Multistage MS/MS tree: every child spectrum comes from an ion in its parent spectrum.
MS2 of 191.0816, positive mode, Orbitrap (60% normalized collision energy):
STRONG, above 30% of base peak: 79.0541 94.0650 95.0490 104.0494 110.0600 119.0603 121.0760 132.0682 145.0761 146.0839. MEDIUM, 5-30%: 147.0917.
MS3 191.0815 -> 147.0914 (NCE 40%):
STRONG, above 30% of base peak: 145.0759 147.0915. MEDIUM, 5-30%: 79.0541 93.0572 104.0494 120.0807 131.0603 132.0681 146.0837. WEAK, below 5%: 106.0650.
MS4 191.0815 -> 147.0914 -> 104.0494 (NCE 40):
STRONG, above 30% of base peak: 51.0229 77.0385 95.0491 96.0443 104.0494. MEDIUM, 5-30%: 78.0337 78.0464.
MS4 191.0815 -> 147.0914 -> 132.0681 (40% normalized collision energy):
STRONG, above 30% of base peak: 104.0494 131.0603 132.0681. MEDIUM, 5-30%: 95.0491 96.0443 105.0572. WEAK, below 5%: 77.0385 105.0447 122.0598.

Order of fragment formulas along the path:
C10H11N2O2+ -(CO2)-> C9H11N2+ -(C2H5N)-> C7H6N+
C10H11N2O2+ -(CO2)-> C9H11N2+ -(CH3)-> C8H8N2+
Question: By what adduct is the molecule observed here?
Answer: [M+H]+
Question: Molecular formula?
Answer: C10H10N2O2
Question: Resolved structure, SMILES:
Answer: Cc1cccc2c(C(=O)O)c(C)nn12
Question: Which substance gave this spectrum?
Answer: 2,7-dimethylpyrazolo[1,5-a]pyridine-3-carboxylic acid
